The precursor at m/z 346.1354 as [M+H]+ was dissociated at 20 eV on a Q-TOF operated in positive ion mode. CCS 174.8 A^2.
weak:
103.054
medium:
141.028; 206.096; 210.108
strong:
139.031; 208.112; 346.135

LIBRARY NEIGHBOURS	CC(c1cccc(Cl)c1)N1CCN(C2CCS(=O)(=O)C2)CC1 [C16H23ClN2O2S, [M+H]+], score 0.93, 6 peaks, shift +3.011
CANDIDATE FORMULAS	C15H24ClN3O2S (+1.0 ppm), C13H17F6N3O (+1.6 ppm), C18H17F2N3O2 (-2.2 ppm), C16H16F5N3 (+4.9 ppm); 65 CHNOPSFCl formulas within 10 ppm
FORMULA	C15H24ClN3O2S
FRAGMENTS	139.031 C8H8Cl+
SMILES	CC(c1ccc(Cl)cc1)N1CCN(CCNS(C)(=O)=O)CC1
